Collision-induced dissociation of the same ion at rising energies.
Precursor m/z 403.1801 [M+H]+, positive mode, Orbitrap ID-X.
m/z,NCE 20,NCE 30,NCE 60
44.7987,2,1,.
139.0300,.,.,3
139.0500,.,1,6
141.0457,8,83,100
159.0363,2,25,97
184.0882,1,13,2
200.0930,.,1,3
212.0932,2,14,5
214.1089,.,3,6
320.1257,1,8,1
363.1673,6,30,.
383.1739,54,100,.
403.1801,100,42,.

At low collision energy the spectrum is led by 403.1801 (C18H21F2N8O+); at high energy, 141.0457 (C6H6FN2O+) takes over.
{"formula": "C18H20F2N8O", "smiles": "Cn1cc(C(=O)N2CC3CN(c4ncnc5c4ncn5C)CC3C2)c(C(F)F)n1"}
